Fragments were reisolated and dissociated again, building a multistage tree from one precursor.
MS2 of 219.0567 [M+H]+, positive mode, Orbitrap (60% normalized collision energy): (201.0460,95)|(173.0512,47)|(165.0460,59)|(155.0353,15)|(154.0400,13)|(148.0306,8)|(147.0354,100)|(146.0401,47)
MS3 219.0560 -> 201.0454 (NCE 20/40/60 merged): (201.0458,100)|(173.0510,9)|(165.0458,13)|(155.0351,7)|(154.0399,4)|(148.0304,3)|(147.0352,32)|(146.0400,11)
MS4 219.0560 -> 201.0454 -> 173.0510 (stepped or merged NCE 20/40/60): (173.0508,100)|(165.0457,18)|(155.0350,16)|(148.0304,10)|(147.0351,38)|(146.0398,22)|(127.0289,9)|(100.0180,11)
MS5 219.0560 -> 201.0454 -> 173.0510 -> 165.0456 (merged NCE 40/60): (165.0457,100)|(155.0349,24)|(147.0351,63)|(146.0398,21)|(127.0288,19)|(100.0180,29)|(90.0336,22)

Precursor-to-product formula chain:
C11H8FN2O2+ -(H2O)-> C11H6FN2O+ -(CO)-> C10H6FN2+
1. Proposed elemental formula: C11H7FN2O2
2. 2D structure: n1cccnc1-c1cccc(F)c1C(=O)O
